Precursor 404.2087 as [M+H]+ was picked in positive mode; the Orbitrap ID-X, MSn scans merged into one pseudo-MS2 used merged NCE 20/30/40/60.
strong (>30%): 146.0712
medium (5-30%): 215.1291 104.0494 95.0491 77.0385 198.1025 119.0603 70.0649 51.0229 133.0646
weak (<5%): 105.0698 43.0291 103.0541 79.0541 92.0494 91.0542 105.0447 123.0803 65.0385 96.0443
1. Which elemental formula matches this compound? C23H25N5O2
2. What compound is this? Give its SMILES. Cc1cc(C)cc(C(=O)NCC(=O)N2CCCC2c2nc(-c3ccccc3)n[nH]2)c1
3. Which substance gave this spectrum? 3,5-dimethyl-N-{2-oxo-2-[2-(3-phenyl-1H-1,2,4-triazol-5-yl)pyrrolidin-1-yl]ethyl}benzamide
